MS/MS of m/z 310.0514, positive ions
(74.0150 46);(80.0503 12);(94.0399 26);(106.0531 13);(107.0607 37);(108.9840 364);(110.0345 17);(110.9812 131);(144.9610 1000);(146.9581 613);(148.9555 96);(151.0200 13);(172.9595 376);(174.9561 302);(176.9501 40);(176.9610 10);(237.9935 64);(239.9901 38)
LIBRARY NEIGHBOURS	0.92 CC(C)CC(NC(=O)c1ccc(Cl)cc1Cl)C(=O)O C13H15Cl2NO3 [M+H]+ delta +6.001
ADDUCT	[M+H]+
FORMULA	C14H13Cl2N3O
FRAGMENTS	237.9935 C10H6Cl2N3+, 144.9610 C6H3Cl2+, 108.9840 C6H2Cl+, 107.0607 C6H7N2+, 74.0150 C6H2+
SMILES	c1cc(Cl)c(Cl)cc1C(=O)Nc1nccn1CC1CC1
INSTRUMENT	Bruker timsTOF Pro 2
COLLISION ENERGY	60 eV
CCS	168.7
